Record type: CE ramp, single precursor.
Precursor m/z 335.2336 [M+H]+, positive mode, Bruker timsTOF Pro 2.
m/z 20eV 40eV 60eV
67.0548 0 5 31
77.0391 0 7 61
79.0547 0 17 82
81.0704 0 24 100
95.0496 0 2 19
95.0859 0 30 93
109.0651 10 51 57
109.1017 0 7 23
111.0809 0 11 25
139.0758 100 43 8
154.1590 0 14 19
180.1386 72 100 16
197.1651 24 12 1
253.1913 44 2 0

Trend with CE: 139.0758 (C8H11O2+) dominant early, 81.0704 (C6H9+) dominant late.
1. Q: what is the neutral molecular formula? C19H30N2O3
2. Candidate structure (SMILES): COCC(NC(=O)N1CCC(C2CCCC2)CC1)c1ccc(C)o1
